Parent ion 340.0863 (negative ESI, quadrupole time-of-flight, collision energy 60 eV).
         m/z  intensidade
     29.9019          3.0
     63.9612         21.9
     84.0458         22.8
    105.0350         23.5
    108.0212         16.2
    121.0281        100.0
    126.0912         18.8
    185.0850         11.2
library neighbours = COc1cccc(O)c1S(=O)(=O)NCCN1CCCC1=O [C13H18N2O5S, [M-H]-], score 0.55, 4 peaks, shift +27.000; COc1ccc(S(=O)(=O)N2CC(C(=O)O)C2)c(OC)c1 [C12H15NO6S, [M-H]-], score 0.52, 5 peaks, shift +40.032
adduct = [M-H]-
neutral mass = 341.0933
formula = C15H19NO6S
groups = carboxylic acid; methoxy; sulfonamide; benzene ring
smiles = COc1ccc(C(=O)O)cc1S(=O)(=O)NC12CC1COC2(C)C
